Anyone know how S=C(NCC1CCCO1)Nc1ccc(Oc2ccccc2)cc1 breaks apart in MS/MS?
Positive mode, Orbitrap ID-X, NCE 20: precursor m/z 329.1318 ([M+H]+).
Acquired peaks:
85.065: 21 = C5H9O+, 102.091: 100 = C5H12NO+, 186.091: 6 = C12H12NO+, 329.131: 37 = C18H21N2O2S+
